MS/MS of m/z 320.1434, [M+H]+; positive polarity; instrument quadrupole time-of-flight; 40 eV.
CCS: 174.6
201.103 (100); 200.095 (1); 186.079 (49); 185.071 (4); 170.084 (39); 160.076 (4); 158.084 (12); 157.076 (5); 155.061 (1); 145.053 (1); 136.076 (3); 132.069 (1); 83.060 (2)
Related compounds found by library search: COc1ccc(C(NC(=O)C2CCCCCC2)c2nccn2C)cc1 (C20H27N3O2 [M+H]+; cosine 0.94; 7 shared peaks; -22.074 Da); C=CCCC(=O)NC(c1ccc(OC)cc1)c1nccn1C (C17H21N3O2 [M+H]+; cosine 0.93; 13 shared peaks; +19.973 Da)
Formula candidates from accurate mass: C12H24ClF2NO4 (-0.2 ppm), C16H21N3O2S (+2.1 ppm), C15H26ClNO2S (-3.6 ppm), C11H22ClN7S (+4.8 ppm); 43 CHNOPSFCl formulas within 10 ppm
State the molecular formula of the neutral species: C16H21N3O2S
Connectivity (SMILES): COc1ccc(C(NC(=O)CCSC)c2nccn2C)cc1
